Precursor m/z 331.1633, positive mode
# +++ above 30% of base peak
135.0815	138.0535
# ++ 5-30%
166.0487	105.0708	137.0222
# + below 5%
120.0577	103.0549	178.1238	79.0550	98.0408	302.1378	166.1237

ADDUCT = [M+H]+
FORMULA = C16H21F3N2O2
FRAGMENTS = 166.0487 C6H7F3NO+; 138.0535 C5H7F3N+; 137.0222 C5H4F3O+
SMILES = COc1ccccc1CCN(C)C(=O)C1CNCC1C(F)(F)F
INSTRUMENT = Bruker timsTOF Pro 2
COLLISION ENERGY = 40 eV
CCS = 166.4
